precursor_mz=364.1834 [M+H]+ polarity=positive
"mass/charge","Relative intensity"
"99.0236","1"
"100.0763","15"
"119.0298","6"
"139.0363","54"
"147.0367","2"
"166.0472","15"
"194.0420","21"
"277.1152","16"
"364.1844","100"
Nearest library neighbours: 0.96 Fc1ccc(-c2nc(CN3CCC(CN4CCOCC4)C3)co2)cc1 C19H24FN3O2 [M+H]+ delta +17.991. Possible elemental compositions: C19H23F2N3O2 (+0.8 ppm), C17H28F2NO3P (-3.8 ppm), C11H28ClF2N7S (-6.1 ppm); 54 CHNOPSFCl formulas within 10 ppm. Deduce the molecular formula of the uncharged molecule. C19H23F2N3O2. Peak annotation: 277.1152 C15H15F2N2O+; 194.0420 C10H6F2NO+; 166.0472 C9H6F2N+. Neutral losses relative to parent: C4H9NO (morpholine) to 277.1152. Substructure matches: tertiary amine; benzene ring; morpholine; pyrrolidine; aryl fluoride. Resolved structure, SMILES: Fc1ccc(-c2nc(CN3CCC(CN4CCOCC4)C3)co2)cc1F. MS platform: Bruker timsTOF Pro 2. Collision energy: stepped 20/40/60 eV. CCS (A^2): 179.9.
